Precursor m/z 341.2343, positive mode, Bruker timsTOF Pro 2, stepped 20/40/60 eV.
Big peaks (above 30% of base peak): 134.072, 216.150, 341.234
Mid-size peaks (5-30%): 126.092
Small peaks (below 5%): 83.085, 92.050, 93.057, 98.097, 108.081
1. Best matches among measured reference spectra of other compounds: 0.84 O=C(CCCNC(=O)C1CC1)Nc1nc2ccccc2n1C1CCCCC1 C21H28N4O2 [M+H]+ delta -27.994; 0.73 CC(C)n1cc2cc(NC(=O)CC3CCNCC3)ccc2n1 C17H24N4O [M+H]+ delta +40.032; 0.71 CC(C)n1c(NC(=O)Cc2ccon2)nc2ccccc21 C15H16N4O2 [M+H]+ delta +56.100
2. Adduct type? [M+H]+
3. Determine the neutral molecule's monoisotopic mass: 340.2263
4. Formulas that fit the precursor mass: C20H28N4O (+2.1 ppm), C19H33ClN2O (-3.3 ppm), C15H28F4N4 (+5.9 ppm), C17H34F2O2S (+6.7 ppm); 20 CHNOPSFCl formulas within 10 ppm
5. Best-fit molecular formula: C20H28N4O
6. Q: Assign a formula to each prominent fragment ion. 216.150 C13H18N3+; 134.072 C7H8N3+; 126.092 C7H12NO+
7. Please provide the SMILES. CC1CC(C(=O)Nc2nc3ccccc3n2C2CCCCC2)CCN1
8. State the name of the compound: (2S,4S)-N-(1-cyclohexyl-1H-1,3-benzodiazol-2-yl)-2-methylpiperidine-4-carboxamide
